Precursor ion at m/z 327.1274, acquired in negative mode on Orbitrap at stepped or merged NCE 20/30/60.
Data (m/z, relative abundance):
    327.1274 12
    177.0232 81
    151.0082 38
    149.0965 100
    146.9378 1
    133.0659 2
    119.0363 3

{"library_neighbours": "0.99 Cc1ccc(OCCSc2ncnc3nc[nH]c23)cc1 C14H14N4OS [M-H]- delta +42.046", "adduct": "[M-H]-", "candidate_formulas": "C18H21N2O2P (+1.9 ppm), C9H19ClF2N8O (+2.5 ppm), C17H20N4OS (-3.4 ppm), C18H26Cl2O (-4.2 ppm); 25 CHNOPSFCl formulas within 5 ppm", "formula": "C17H20N4OS", "fragments": "177.0232 C7H5N4S-; 151.0082 C5H3N4S-; 149.0965 C10H13O-; 119.0363 C5H3N4-", "smiles": "Cc1ccc(C(C)C)c(OCCSc2ncnc3nc[nH]c23)c1"}
